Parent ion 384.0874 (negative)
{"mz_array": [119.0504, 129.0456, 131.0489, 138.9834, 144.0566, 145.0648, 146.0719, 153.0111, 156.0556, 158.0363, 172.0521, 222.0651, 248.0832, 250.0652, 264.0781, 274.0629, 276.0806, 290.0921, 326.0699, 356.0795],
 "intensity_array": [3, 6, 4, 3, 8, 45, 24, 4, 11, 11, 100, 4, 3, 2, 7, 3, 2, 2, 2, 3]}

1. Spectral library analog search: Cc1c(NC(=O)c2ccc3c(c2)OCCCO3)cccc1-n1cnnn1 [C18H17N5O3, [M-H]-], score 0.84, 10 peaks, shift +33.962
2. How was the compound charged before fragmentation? [M-H]-
3. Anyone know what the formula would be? C18H16ClN5O3
4. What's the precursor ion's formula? C18H15ClN5O3-
5. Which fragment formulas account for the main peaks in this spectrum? 153.0111 C8H6ClO-, 144.0566 C8H6N3-, 131.0489 C9H7O-
6. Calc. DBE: 13
7. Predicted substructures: amide, benzene ring, aryl chloride
8. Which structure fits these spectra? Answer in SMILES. Cc1c(NC(=O)c2cc(Cl)c3c(c2)OCCCO3)cccc1-n1cnnn1
9. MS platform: Bruker timsTOF Pro 2
10. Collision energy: 40 eV
11. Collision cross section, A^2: 195.2
